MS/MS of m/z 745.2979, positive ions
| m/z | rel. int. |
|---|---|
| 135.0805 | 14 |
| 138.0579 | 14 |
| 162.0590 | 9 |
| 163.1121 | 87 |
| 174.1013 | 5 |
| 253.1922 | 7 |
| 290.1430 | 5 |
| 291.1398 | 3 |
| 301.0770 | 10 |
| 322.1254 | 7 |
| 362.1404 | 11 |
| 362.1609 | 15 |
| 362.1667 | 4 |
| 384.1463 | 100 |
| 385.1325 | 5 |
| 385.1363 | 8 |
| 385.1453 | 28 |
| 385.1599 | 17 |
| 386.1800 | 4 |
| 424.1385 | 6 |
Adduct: [2M+Na]+
Formula: C20H19N5O2
Smiles: CCc1nc2cc(NC(=O)c3cnn(-c4ccccn4)c3CC)ccc2o1
Name: 5-ethyl-N-(2-ethyl-1,3-benzoxazol-5-yl)-1-(pyridin-2-yl)-1H-pyrazole-4-carboxamide
Instrument: Bruker timsTOF Pro 2
Collision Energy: 60 eV
Ccs: 275.1
